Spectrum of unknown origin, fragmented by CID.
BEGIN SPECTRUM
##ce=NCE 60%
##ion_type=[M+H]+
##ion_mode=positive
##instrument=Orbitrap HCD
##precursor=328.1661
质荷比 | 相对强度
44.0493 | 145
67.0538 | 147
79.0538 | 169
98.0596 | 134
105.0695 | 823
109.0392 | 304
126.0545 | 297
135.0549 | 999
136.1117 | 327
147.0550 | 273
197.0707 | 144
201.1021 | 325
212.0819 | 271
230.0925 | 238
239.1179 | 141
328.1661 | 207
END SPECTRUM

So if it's [M+H]+, the molecule itself is 328.1661 - 1.0073 = 327.1588 Da.
17 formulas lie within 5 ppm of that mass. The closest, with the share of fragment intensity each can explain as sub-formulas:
C18H21N3O3 +1.6 ppm, 100%
C15H22FN3O4 -1.9 ppm, 81%
C13H22ClN7O +4.2 ppm, 78%
C12H22N7O2P +4.8 ppm, 86%
Note: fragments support C18H21N3O3 best. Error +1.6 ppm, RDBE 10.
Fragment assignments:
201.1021 C12H13N2O+, loss of C6H9NO2
136.1117 C9H14N+, loss of C9H8N2O3
135.0549 C7H7N2O+, loss of C11H15NO2
126.0545 C6H8NO2+, loss of C12H14N2O
105.0695 C8H9+, loss of C10H13N3O3
Result: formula C18H21N3O3, SMILES CN1CC2(CC3CCC(C2)N3c2nc3ccccc3o2)OCC1=O
